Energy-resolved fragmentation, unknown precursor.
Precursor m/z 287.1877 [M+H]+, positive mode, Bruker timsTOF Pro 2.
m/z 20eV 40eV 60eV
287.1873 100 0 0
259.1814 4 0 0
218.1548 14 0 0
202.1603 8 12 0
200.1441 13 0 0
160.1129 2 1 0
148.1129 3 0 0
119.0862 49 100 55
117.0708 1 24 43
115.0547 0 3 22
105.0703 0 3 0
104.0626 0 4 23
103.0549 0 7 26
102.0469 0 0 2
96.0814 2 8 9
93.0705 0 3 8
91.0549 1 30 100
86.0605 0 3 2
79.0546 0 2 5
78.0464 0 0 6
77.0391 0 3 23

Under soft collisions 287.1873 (C16H23N4O+) leads; under hard collisions 91.0549 (C7H7+) leads.
FRAGMENTS: 218.1548 C14H20NO+, 202.1603 C14H20N+, 200.1441 C14H18N+, 119.0862 C9H11+, 117.0708 C9H9+, 115.0547 C9H7+, 104.0626 C8H8+, 103.0549 C8H7+
FORMULA: C16H22N4O
SMILES: Cc1ccc(CCN2CCC(O)(Cn3ccnn3)C2)cc1
